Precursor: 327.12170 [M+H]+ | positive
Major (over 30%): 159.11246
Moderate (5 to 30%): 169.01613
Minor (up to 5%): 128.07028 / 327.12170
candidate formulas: C14H19ClN4O3 (-0.4 ppm), C14H27ClO2S2 (+1.0 ppm), C19H18O5 (-3.1 ppm), C12H23O8P (+4.2 ppm), C14H22Cl2F2N2 (+4.9 ppm); 31 CHNOPSFCl formulas within 5 ppm
formula: C14H19ClN4O3
smiles: CNC(=O)CC1CN(C(=O)NCc2ncccc2Cl)CC1O
instrument: Orbitrap ID-X
collision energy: NCE 15
